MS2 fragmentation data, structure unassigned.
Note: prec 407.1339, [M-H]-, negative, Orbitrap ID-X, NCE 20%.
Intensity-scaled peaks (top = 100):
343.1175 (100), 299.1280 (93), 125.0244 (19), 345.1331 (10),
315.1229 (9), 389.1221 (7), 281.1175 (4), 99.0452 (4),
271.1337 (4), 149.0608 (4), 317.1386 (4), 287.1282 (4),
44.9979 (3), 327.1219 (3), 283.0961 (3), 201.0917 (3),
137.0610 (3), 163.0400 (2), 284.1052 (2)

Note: [M-H]- assumed; M = 407.1339 + 1.0073 = 408.1412 Da.
How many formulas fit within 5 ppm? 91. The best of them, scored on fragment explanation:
C14H25N4O8P +0.4 ppm, 100%
C14H25FN6O3S2 -0.4 ppm, 100%
C21H25FO5S +1.2 ppm, 100%
C13H21FN6O8 +1.7 ppm, 100%
C20H24O9 -2.1 ppm, 100%
Fragment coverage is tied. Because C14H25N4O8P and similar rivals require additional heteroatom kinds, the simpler C20H24O9 is chosen (-2.1 ppm; RDBE 9).
What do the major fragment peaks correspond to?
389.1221 C20H21O8-, loss of water (H2O)
345.1331 C19H21O6-, loss of CH2O3
343.1175 C19H19O6-, loss of CH4O3
315.1229 C18H19O5-, loss of C2H4O4
299.1280 C18H19O4-, loss of C2H4O5
281.1175 C18H17O3-, loss of C2H6O6
271.1337 C17H19O3-, loss of C3H4O6
125.0244 C6H5O3-, loss of C14H18O6
99.0452 C5H7O2-, loss of C15H16O7
Cleavage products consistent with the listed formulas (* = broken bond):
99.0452 *C(C)=CC(=O)C(*)O
Verdict: Eurycomanone, formula C20H24O9, SMILES C=C1C(O)C2(O)OCC34C(CC5C(C)=CC(=O)C(O)C5(C)C23)OC(=O)C(O)C14O.
npclassifier: Terpenoids > Triterpenoids > Quassinoids
